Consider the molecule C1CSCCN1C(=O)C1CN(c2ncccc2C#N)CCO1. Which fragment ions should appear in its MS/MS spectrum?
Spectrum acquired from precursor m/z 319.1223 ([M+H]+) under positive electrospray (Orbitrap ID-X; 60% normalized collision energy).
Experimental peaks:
132.0553 100 C7H6N3+
160.0866 85 C9H10N3+
188.0817 62 C10H10N3O+
170.0711 31 C10H8N3+
144.0553 18 C8H6N3+
133.0757 17 C8H9N2+
146.0710 14 C8H8N3+
158.0710 12 C9H8N3+
105.0444 8 C6H5N2+
159.0788 8 C9H9N3+
160.0502 8 C8H6N3O+
